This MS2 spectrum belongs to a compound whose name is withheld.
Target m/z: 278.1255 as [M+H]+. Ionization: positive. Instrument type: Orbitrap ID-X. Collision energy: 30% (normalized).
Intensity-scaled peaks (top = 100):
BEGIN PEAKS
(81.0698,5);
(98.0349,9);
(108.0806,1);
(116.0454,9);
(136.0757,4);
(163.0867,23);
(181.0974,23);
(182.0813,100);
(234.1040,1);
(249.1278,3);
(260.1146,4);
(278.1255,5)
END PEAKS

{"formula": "C12H15N5O3", "groups": "amide", "smiles": "O=C(NCc1nc(=O)[nH][nH]1)c1coc(C2CCCC2)n1"}
